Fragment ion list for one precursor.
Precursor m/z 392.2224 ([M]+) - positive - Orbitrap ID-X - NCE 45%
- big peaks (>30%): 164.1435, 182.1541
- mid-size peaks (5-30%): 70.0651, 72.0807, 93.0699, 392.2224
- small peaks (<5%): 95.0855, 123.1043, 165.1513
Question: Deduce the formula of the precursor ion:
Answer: C25H30NO3+
Question: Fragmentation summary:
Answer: 182.1541 C11H20NO+, 164.1435 C11H18N+, 93.0699 C7H9+, 72.0807 C4H10N+, 70.0651 C4H8N+
Question: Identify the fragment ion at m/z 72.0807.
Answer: C4H10N+
Question: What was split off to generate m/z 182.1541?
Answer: C14H10O2
Question: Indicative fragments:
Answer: 70.0651 = pyrrolinium (proline/pyrrolidine immonium)
Question: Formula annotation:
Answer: C25H30NO3+
Question: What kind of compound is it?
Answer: Benzenoids > Benzene and substituted derivatives > Diphenylmethanes
Question: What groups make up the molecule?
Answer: ester, alcohol, quaternary ammonium, benzene ring, piperidine, pyrrolidine
Question: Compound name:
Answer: Trospium
Question: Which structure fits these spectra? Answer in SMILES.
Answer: O=C(OC1CC2CCC(C1)[N+]21CCCC1)C(O)(c1ccccc1)c1ccccc1
